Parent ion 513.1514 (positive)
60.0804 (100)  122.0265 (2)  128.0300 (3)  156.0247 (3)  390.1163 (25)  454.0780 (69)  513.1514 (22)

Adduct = [M+H]+
Formula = C24H22F2N6O3S
Fragments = 454.0780 C21H14F2N5O3S+; 390.1163 C21H14F2N5O+; 60.0804 C3H10N+
Class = Organooxygen compounds / Carbonyl compounds
Groups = ketone; aniline nitrogen; sulfonamide; benzene ring; pyridine; pyrimidine; aryl fluoride
Smiles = CCN(C)S(=O)(=O)Nc1ccc(F)c(C(=O)c2c[nH]c3ncc(-c4cnc(C5CC5)nc4)cc23)c1F
Instrument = Orbitrap ID-X
Collision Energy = NCE 20%
